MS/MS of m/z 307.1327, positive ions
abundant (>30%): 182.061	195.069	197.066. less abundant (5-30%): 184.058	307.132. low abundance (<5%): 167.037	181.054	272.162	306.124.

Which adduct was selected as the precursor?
[M+H]+
Determine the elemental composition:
C15H19ClN4O
Formula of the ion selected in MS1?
C15H20ClN4O+
Main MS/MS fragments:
195.069 C10H12ClN2+
Please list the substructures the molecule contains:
aniline nitrogen; benzene ring; aryl chloride
Inferred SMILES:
CC(C)c1nnc(CN2CCN(C)c3cc(Cl)ccc32)o1
MS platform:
Bruker timsTOF Pro 2
Collision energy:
20 eV
Collision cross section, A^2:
173.1
